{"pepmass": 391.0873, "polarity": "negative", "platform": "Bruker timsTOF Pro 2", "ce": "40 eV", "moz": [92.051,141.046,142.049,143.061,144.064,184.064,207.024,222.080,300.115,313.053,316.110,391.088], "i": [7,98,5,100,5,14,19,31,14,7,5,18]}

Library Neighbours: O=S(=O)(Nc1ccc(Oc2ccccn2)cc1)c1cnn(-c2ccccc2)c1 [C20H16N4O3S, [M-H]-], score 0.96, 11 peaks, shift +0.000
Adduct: [M-H]-
Neutral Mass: 392.0943
Candidate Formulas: C20H16N4O3S (+0.7 ppm), C12H15ClF6N6 (-1.3 ppm), C12H27Cl2N4O2PS (-6.0 ppm), C23H18FO3P (-8.1 ppm); 185 CHNOPSFCl formulas within 10 ppm
Formula: C20H16N4O3S
Smiles: O=S(=O)(Nc1ccc(Oc2ccncc2)cc1)c1cnn(-c2ccccc2)c1
